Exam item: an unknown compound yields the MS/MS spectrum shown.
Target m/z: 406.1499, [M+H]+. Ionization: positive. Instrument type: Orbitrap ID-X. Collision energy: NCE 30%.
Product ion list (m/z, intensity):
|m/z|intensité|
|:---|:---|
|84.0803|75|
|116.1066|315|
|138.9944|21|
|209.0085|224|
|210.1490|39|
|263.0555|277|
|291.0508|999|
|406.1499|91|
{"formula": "C18H23ClF3N3O2", "smiles": "N1(C(=O)C2CCN(c3ncc(C(F)(F)F)cc3Cl)CC2)CCCC(OC)C1"}
